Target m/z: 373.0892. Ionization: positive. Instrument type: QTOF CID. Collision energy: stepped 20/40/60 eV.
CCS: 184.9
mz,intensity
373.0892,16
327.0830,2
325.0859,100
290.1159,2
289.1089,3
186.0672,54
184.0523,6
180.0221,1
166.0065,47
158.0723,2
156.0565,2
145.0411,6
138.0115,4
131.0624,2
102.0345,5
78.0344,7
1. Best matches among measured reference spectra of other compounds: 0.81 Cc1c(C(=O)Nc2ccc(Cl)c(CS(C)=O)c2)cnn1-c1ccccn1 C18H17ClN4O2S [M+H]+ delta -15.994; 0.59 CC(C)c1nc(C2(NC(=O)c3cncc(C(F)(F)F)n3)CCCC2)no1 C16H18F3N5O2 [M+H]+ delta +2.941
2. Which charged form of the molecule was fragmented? [M+H]+
3. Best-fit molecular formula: C18H17ClN4OS
4. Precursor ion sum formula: C18H18ClN4OS+
5. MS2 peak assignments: 325.0859 C17H14ClN4O+; 102.0345 C7H4N+; 78.0344 C5H4N+
6. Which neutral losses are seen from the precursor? CH4S (methanethiol) to 325.0859
7. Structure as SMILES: CSCc1cc(NC(=O)c2cnn(-c3ccccn3)c2C)ccc1Cl
